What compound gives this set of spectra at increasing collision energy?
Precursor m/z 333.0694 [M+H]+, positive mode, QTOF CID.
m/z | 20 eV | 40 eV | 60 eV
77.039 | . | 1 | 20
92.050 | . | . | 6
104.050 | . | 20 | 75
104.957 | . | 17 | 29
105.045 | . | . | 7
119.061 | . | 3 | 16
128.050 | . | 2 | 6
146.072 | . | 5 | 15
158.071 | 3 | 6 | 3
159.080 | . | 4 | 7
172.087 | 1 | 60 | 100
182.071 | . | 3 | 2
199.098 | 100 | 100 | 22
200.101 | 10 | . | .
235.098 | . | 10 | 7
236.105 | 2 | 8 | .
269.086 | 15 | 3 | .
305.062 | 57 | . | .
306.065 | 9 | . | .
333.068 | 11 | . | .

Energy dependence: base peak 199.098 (C11H11N4+) at low CE -> 172.087 (C10H10N3+) at high CE.
Exercise: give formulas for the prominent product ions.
199.098 C11H11N4+; 172.087 C10H10N3+; 146.072 C8H8N3+; 77.039 C6H5+
Molecular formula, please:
C14H13ClN6S
Predicted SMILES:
Clc1snnc1CN1CCn2c(nnc2-c2ccccc2)C1
